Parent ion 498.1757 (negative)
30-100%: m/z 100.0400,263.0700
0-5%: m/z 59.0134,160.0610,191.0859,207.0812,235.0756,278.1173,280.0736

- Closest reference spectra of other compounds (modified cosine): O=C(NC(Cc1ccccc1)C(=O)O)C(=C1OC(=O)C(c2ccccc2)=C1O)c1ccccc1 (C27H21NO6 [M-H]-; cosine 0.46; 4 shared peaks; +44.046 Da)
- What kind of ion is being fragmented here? [M-H]-
- What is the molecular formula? C26H29NO9
- Give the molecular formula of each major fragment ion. 263.0700 C17H11O3-; 191.0859 C15H11-; 100.0400 C4H6NO2-
- Anything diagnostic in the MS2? 59.0134 = acetate or sugar cross-ring ion
- IHD? 13
- Assigned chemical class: Carbohydrates and carbohydrate conjugates
- SMILES: COCC1OC(OC2OC(=O)C(C(O)c3ccccc3)=C2c2ccccc2)C(NC(C)=O)C(O)C1O
- Instrument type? Orbitrap ID-X
- Which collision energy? NCE 20%
